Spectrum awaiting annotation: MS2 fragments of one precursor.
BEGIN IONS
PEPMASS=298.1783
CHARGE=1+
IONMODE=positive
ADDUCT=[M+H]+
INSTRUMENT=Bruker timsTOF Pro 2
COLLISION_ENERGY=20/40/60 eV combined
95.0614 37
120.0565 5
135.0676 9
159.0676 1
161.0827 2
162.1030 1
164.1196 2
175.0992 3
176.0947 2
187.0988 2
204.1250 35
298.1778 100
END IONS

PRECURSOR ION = C15H20N7+
FORMULA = C15H19N7
RDBE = 10
SMILES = Cc1c[nH]nc1CN1CCC(Nc2ccc3nccn3n2)C1
NAME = N-{imidazo[1,2-b]pyridazin-6-yl}-1-[(4-methyl-1H-pyrazol-3-yl)methyl]pyrrolidin-3-amine
